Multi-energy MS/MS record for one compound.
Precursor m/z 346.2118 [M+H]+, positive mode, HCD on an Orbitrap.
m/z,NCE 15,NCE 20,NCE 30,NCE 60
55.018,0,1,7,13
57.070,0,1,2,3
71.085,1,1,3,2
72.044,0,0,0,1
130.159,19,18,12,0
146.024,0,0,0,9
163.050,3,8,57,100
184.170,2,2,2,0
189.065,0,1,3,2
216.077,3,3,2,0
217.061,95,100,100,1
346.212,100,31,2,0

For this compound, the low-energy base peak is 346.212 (C19H28N3O3+) and the high-energy base peak is 163.050 (C8H7N2O2+).
{"fragments": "217.061 C11H9N2O3+; 163.050 C8H7N2O2+; 130.159 C8H20N+; 55.018 C3H3O+", "formula": "C19H27N3O3", "smiles": "c12ccccc1[nH]c(=O)n(CCC(=O)NCC(CC)CCCC)c2=O"}
